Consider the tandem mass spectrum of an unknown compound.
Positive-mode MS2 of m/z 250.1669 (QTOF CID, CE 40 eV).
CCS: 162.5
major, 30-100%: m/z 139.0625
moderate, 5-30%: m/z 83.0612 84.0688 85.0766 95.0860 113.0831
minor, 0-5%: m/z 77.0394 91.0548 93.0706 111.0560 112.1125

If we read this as [M+H]+, the neutral should be 250.1669 - 1.0073 = 249.1596 Da.
Q: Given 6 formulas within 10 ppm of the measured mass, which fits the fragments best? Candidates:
C9H20FN5O2 -1.9 ppm, 100%
C12H19N5O +2.7 ppm, 100%
C10H24N3O2P -4.0 ppm, 94%
C11H24ClN3O -4.7 ppm, 73%
Fragment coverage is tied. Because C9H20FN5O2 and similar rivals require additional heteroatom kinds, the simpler C12H19N5O is chosen (+2.7 ppm; RDBE 6).
So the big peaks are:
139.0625 C5H7N4O+, loss of C7H13N
113.0831 C4H9N4+, loss of C8H11NO
95.0860 C7H11+, loss of C5H9N5O
85.0766 C4H9N2+, loss of C8H11N3O
83.0612 C4H7N2+, loss of C8H13N3O
Compound: Cc1c(NC(=O)NCC2CC=CCC2)nnn1C; Formula: C12H19N5O
